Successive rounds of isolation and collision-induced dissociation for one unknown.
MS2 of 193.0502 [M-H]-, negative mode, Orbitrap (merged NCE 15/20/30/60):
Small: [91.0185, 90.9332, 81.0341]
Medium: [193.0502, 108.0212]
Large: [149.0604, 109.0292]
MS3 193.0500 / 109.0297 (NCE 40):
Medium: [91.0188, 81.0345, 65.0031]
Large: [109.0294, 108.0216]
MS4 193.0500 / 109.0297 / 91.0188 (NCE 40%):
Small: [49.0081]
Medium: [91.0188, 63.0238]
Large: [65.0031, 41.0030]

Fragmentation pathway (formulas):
C10H9O4-, minus C4H4O2 gives C6H5O2-, minus H2O gives C6H3O-
1. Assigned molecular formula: C10H10O4
2. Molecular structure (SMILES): CC1(C(=O)O)COc2ccccc2O1
